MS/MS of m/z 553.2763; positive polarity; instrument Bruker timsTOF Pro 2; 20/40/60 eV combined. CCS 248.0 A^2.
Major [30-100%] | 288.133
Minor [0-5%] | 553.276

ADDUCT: [2M+Na]+
FORMULA: C13H19N3O3
